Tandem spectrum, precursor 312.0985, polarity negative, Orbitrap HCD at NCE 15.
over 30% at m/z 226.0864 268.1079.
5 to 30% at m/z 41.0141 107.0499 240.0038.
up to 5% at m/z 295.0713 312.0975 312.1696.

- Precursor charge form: [M-H]-
- Neutral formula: C16H15N3O4
- Any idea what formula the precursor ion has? C16H14N3O4-
- What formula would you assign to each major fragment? 268.1079 C15H14N3O2-; 107.0499 C7H7O-; 41.0141 CHN2-
- How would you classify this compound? Phenylpropanoids and polyketides / Depsides and depsidones
- In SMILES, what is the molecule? NC(N)=Nc1ccc(C(=O)Oc2ccc(CC(=O)O)cc2)cc1
